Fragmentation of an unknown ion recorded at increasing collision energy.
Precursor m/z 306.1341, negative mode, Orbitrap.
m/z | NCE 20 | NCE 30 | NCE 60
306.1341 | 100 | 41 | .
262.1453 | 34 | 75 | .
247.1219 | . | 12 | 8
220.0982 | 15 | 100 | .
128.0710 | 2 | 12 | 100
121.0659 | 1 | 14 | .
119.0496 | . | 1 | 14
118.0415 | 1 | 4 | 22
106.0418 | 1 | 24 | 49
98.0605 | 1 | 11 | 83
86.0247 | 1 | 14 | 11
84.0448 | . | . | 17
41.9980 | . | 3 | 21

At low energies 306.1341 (C16H20NO5-) dominates the spectrum; 128.0710 (C6H10NO2-) does so at high energies.
Anyone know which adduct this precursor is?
[M-H]-
Interpreted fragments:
262.1453 C15H20NO3-, 247.1219 C14H17NO3-, 220.0982 C12H14NO3-, 128.0710 C6H10NO2-, 121.0659 C8H9O-, 119.0496 C8H7O-, 118.0415 C8H6O-, 106.0418 C7H6O-
Identify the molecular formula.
C16H21NO5
Give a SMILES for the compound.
COc1cc(C(=O)O)ccc1CCNC(=O)C1(C)CCCO1
